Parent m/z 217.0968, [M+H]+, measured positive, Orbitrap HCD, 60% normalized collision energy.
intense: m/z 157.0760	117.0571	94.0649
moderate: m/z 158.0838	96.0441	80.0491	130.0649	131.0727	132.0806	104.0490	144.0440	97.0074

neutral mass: 216.0899
precursor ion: C12H13N2O2+
fragments: 158.0838 C10H10N2+, 157.0760 C10H9N2+, 94.0649 C6H8N+
formula: C12H12N2O2
rdbe: 8
groups: carboxylic acid; pyridine
smiles: Cc1cc(C(=O)O)c(C)n1-c1ccccn1
